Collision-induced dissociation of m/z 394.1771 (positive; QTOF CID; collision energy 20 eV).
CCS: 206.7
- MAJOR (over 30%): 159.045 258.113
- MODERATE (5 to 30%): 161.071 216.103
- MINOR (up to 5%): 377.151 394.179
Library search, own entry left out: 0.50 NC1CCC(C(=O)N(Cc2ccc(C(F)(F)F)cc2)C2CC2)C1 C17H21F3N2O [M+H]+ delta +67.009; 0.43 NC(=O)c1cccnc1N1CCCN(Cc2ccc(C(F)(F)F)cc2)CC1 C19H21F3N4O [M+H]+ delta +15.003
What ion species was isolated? [M+H]+
What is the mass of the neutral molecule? 393.1689
Deduce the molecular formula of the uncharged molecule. C22H23N3O4
Which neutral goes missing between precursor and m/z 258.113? C7H8N2O
Structural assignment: CCN(CCC(=O)Nc1ccc(C(N)=O)cc1)C(=O)C1=Cc2ccccc2OC1
